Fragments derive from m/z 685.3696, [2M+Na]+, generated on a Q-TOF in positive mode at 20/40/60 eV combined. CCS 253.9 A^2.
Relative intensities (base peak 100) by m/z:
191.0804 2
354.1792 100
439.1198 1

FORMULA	C18H25N3O3
SMILES	CN1CCC(CNC(=O)NCC2Cc3ccccc3CO2)CC1=O
